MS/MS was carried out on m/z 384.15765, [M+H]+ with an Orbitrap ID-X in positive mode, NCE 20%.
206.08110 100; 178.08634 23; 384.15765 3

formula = C17H25N3O5S
smiles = C1CCCC(C(=O)NCCN2CCS(=O)(=O)CC2)N1C(=O)c1ccco1
